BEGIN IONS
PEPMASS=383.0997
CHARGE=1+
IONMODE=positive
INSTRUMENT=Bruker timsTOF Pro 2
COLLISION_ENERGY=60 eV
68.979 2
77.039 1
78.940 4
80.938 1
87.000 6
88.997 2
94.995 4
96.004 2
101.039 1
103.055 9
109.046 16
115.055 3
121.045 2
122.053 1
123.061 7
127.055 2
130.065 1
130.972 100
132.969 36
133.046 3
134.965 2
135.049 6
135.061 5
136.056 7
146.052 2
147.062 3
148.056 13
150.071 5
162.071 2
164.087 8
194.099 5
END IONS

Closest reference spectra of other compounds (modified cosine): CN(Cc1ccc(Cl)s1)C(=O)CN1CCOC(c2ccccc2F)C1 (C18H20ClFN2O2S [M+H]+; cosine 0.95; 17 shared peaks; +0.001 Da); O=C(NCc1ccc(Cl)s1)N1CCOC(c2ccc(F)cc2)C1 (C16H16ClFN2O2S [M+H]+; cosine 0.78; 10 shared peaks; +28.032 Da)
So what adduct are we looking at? [M+H]+
Candidate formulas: C18H20ClFN2O2S (+1.6 ppm), C13H15ClF4N6O (-2.0 ppm), C9H24FN4O5PS2 (+3.8 ppm), C12H22ClF3N2O4S (-4.4 ppm); 175 CHNOPSFCl formulas within 10 ppm
Composition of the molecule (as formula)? C18H20ClFN2O2S
Which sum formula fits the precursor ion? C18H21ClFN2O2S+
Product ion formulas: 164.087 C10H11FN+, 148.056 C9H7FN+, 136.056 C8H7FN+, 123.061 C8H8F+, 109.046 C7H6F+
Suggested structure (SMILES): CN(Cc1ccc(Cl)s1)C(=O)CN1CCOC(c2ccc(F)cc2)C1
